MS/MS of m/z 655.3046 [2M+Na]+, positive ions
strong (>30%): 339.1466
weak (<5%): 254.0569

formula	C13H24N4O3S
smiles	c1(C)nc(S(=O)(=O)NCC(O)CN2CCCCC2)cn1C
instrument	Bruker timsTOF Pro 2
collision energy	40 eV
ccs	250.2
